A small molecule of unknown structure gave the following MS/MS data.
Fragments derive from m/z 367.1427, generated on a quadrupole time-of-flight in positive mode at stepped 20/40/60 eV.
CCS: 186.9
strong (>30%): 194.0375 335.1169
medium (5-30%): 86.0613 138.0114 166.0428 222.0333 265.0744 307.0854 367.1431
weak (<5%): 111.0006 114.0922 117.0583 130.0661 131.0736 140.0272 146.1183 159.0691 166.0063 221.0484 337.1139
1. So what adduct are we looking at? [M+H]+
2. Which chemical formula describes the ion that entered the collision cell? C18H24ClN2O4+
3. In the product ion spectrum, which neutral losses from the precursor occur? CH4O (methanol) to 335.1169
4. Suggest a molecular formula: C18H23ClN2O4
5. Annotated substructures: amide, lactam, methoxy, benzene ring, morpholine, aryl chloride
6. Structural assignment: COCCC1COCCN1C(=O)C1CCN(c2ccc(Cl)cc2)C1=O
